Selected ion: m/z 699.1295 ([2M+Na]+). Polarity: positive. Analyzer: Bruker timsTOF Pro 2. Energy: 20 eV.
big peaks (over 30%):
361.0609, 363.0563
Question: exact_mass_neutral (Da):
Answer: 338.0701
Question: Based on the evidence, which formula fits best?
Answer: C15H16Cl2N4O
